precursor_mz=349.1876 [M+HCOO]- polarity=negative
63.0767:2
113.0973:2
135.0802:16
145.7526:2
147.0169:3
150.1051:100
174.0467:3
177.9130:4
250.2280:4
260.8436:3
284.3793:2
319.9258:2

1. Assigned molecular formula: C16H24N4O2
2. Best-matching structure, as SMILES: CC1CC1C(=O)NCCC(=O)Nc1cnc(C(C)(C)C)nc1
3. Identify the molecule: N-(2-tert-butylpyrimidin-5-yl)-3-[(2-methylcyclopropyl)formamido]propanamide
4. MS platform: Bruker timsTOF Pro 2
5. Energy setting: 60 eV
6. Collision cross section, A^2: 265.5
